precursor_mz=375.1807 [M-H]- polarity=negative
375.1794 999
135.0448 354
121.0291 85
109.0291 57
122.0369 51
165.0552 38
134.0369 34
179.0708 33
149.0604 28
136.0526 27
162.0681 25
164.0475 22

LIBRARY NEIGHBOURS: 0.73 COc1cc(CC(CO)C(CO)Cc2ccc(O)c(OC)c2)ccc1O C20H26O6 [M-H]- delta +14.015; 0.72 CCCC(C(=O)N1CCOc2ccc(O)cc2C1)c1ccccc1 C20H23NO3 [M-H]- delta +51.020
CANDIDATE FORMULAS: C15H29N4O5P (+1.1 ppm), C21H28O6 (-1.6 ppm), C10H30ClN8O3P (+3.4 ppm); 33 CHNOPSFCl formulas within 5 ppm
FORMULA: C21H28O6
FRAGMENTS: 179.0708 C10H11O3-; 165.0552 C9H9O3-; 135.0448 C8H7O2-; 134.0369 C8H6O2-; 122.0369 C7H6O2-; 121.0291 C7H5O2-; 109.0291 C6H5O2-
NP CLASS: Shikimates and Phenylpropanoids; Diarylheptanoids
NAME: 1,7-bis(4-hydroxy-3-methoxyphenyl)heptane-3,5-diol
SMILES: COc1cc(CCC(O)CC(O)CCc2ccc(O)c(OC)c2)ccc1O
MAIN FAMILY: Zingiberaceae
INSTRUMENT: Orbitrap ID-X
COLLISION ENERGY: merged NCE 20/45/60
